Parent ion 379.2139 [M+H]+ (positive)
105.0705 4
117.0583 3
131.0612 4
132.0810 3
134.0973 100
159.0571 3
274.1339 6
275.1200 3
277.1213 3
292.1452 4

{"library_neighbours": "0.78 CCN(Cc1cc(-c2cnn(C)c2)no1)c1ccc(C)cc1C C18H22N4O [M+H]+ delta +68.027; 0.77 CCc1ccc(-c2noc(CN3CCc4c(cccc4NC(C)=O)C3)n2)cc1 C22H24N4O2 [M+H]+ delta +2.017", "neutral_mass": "378.2056", "formula": "C22H26N4O2", "fragments": "292.1452 C18H18N3O+; 274.1339 C18H16N3+; 159.0571 C9H7N2O+; 134.0973 C9H12N+; 131.0612 C8H7N2+; 105.0705 C8H9+", "neutral_losses": "C4H9NO (morpholine) to 292.1452", "groups": "tertiary amine, aniline nitrogen, benzene ring, morpholine", "name": "2,6-dimethyl-N-[(3-{4-[(morpholin-4-yl)methyl]phenyl}-1,2,4-oxadiazol-5-yl)methyl]aniline", "smiles": "Cc1cccc(C)c1NCc1nc(-c2ccc(CN3CCOCC3)cc2)no1", "instrument": "Bruker timsTOF Pro 2", "collision_energy": "40 eV", "ccs": "207.7"}
